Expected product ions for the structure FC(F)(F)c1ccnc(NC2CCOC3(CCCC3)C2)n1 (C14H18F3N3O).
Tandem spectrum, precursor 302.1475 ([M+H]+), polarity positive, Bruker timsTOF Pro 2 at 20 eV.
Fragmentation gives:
- S [30-100%]: 220.0696, 302.1483, 139.1119
- M [5-30%]: 202.0590, 190.0592, 121.1012, 93.0699, 95.0856, 164.0433
- W [0-5%]: 79.0542
CCS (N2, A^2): 164.0
